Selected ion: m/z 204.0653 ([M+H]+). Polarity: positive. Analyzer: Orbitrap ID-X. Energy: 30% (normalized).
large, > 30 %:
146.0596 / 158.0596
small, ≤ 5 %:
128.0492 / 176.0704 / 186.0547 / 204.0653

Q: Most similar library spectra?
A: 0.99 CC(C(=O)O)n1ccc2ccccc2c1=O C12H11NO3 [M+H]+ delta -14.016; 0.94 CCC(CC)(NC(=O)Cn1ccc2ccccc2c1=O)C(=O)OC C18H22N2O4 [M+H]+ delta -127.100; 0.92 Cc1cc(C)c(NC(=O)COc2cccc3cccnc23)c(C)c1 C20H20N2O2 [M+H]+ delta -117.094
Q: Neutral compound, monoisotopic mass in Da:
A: 203.0582
Q: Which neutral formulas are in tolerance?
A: C9H11F2NS (0.0 ppm), C11H9NO3 (-1.1 ppm), C6H10ClN5O (+3.1 ppm); 4 CHNOPSFCl formulas within 5 ppm
Q: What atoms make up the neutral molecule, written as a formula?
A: C11H9NO3
Q: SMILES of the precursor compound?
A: O=C(O)Cn1ccc2ccccc2c1=O
Q: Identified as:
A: 2-(1-OXOISOQUINOLIN-2(1H)-YL)ACETIC ACID
